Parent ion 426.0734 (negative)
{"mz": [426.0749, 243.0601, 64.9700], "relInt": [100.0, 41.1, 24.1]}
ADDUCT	[M-H]-
NEUTRAL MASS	427.0802
FORMULA	C21H15F2N3O3S
FRAGMENTS	243.0601 C13H11N2OS-; 64.9700 HO2S-
NAME	2-[3-(4-FLUOROPHENYL)-1,2,4-OXADIAZOL-5-YL]-N-[(4-FLUOROPHENYL)METHYL]BENZENE-1-SULFONAMIDE
SMILES	O=S(=O)(NCc1ccc(F)cc1)c1ccccc1-c1nc(-c2ccc(F)cc2)no1
INSTRUMENT	Orbitrap ID-X
COLLISION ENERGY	NCE 20
